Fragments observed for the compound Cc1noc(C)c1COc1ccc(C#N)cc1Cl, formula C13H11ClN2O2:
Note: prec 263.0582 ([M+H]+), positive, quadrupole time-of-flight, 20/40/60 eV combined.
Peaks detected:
strong (>30%): 82.065 110.061 263.059
medium (5-30%): 111.068 68.050 94.065 96.045 83.037
weak (<5%): 67.042 70.042 69.058 80.050
Collision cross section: 162.8
